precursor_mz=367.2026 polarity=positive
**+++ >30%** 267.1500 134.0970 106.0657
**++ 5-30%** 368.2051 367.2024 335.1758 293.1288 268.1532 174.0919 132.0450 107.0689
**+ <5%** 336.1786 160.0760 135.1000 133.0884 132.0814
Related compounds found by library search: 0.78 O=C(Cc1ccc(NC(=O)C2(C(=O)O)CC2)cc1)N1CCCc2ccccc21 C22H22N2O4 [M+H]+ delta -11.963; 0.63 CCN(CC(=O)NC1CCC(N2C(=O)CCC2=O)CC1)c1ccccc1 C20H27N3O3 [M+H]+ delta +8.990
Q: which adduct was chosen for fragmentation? [M+H]+
Calc. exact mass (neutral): 366.1943
Which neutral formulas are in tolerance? C22H26N2O3 (+2.7 ppm), C14H27F5N2O3 (+3.1 ppm), C22H29ClF2 (+7.5 ppm), C20H25F3N2O (+9.4 ppm), C16H31FN2O4S (-9.6 ppm); 49 CHNOPSFCl formulas within 10 ppm
What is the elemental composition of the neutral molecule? C22H26N2O3
What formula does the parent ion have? C22H27N2O3+
Determine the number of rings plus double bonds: 11
SMILES: c1ccc2c(c1)N(C(=O)Cc1ccc(NC(=O)CC(C)OC)cc1)CCC2
MS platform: Bruker timsTOF Pro 2
Collision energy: stepped 20/40/60 eV
Collision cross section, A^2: 199.7
